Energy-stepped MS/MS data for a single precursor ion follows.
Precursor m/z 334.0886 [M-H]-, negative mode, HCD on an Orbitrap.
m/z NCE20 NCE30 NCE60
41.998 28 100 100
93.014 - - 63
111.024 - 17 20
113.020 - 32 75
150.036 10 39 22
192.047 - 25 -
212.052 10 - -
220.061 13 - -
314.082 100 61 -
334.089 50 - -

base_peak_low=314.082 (C17H13FNO4-); base_peak_high=41.998 (CNO-)
Main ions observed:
314.082 C17H13FNO4-; 220.061 C11H10NO4-; 192.047 C10H7FNO2-; 150.036 C8H5FNO-; 113.020 C6H3F2-; 111.024 C9H3-; 41.998 CNO-
Predicted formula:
C17H15F2NO4
Predicted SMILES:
CC(O)(CNC(=O)c1ccc(F)cc1F)c1ccc2c(c1)OCO2
